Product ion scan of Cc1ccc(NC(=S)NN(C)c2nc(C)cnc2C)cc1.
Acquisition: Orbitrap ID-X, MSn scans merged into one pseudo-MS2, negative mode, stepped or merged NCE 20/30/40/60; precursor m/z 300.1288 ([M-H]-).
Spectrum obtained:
strong (>30%): 131.0614
medium (5-30%): 41.0144 130.0537 163.0328 266.1404 300.1270
weak (<5%): 136.0225
